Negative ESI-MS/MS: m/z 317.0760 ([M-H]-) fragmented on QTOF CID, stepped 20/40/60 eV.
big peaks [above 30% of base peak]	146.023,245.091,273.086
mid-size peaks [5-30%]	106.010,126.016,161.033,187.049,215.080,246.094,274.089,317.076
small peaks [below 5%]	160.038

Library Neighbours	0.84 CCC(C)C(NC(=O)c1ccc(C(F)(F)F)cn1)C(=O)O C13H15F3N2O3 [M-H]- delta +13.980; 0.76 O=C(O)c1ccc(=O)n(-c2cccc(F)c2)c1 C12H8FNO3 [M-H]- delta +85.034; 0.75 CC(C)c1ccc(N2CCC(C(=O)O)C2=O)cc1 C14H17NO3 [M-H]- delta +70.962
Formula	C13H13F3N2O4
Fragments	273.086 C12H12F3N2O2-, 245.091 C11H12F3N2O-, 146.023 C6H3F3N-
Smiles	O=C(NC1(C(=O)O)CCOCC1)c1ccc(C(F)(F)F)cn1
Name	4-[5-(trifluoromethyl)pyridine-2-amido]oxane-4-carboxylic acid
